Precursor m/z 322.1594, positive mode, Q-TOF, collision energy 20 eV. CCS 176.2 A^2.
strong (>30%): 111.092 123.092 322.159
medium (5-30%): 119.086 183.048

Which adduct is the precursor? [M+H]+. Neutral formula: C16H23N3O2S. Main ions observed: 183.048 C9H11O2S+, 123.092 C7H11N2+, 119.086 C9H11+, 111.092 C6H11N2+. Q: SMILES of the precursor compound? Cc1cc(C)c(S(=O)(=O)NCc2c(C)nn(C)c2C)c(C)c1. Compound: 2,4,6-trimethyl-N-[(1,3,5-trimethyl-1H-pyrazol-4-yl)methyl]benzene-1-sulfonamide.
